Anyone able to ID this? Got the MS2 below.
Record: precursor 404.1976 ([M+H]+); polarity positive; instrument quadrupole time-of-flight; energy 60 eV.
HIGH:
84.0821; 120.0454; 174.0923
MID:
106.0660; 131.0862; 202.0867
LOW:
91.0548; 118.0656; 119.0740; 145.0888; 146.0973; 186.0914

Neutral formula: C24H25N3O3
Assigned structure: O=C1CCCN1c1ccc(CC(=O)N2CCCCC2c2nc3ccccc3o2)cc1
